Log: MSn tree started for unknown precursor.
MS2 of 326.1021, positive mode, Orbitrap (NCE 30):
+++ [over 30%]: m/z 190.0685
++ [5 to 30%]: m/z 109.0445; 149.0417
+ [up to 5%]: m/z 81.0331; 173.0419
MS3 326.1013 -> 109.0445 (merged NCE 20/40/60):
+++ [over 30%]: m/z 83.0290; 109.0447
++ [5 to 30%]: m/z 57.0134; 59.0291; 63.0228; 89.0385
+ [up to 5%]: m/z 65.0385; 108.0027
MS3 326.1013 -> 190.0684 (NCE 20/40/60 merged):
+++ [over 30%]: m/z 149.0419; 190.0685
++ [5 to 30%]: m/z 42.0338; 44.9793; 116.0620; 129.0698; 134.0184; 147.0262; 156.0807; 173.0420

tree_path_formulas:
C19H17FNOS+ -(C12H11NOS)-> C7H6F+
C19H17FNOS+ -(C8H5FO)-> C11H12NS+
Q: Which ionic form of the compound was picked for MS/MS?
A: [M+H-H2O]+
Q: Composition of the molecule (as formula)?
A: C19H18FNO2S
Q: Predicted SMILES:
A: CC(O)(CNC(=O)Cc1ccc(F)cc1)c1cc2ccccc2s1
